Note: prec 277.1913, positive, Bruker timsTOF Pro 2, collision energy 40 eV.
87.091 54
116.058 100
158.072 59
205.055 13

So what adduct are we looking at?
[M+H]+
Write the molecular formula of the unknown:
C16H24N2O2
Assign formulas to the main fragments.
158.072 C11H10O+, 87.091 C4H11N2+
How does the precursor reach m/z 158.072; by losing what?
C5H15N2O
Elucidated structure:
COc1ccccc1CC(C)CC(=O)N1CCC(N)C1
